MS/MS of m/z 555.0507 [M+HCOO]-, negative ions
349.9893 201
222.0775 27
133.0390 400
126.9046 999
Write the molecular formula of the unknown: C18H19IN6O4
Which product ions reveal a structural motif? 126.9046 = iodide
Notes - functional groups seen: amide, alcohol, benzene ring, imidazole, pyrimidine
Enter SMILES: c1(NCc2cccc(I)c2)ncnc2c1ncn2C1OC(C(=O)NC)C(O)C1O
Compound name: Ib-meca
MS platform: Orbitrap ID-X
Collision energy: NCE 60%
